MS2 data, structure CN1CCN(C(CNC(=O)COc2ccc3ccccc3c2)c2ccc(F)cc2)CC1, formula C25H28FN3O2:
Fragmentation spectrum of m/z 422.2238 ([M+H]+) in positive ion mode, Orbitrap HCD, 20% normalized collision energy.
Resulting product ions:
peak_list:
  101.107: 100
  322.123: 73
  422.223: 48
  138.071: 18
  150.071: 15
  157.065: 6
  185.060: 4
